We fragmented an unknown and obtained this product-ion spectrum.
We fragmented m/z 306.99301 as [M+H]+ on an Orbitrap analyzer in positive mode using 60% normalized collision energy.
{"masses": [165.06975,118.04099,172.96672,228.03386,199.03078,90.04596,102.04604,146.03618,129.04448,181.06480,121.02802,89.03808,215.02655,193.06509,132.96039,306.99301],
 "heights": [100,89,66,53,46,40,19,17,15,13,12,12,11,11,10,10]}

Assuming [M+H]+, what neutral mass results? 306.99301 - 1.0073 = 305.9857 Da.
Against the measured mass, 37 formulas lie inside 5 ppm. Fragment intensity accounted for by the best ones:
C10H5ClF2N2O5 +0.7 ppm, 76%
C6H10Cl2FN4O3P +1.9 ppm, 87%
C15H8Cl2O3 +2.2 ppm, 84%
C14H8ClO4P +2.8 ppm, 84%
Tie-break: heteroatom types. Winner C15H8Cl2O3 (+2.2 ppm, RDBE 11); runner-up C6H10Cl2FN4O3P needs more element kinds.
Fragments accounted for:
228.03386 C14H9ClO+, loss of CClO2
193.06509 C14H9O+, loss of CCl2O2
146.03618 C9H6O2+, loss of C6H3Cl2O
132.96039 C5H3Cl2+, loss of C10H6O3
118.04099 C8H6O+, loss of C7H3Cl2O2
102.04604 C8H6+, loss of C7H3Cl2O3
Interpreted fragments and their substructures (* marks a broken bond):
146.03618 *c1cc(=O)oc2ccccc12
Here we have 4-(2,6-dichlorophenoxy)-2H-chromen-2-one, C15H8Cl2O3, whose SMILES is O=c1cc(Oc2c(Cl)cccc2Cl)c2ccccc2o1.
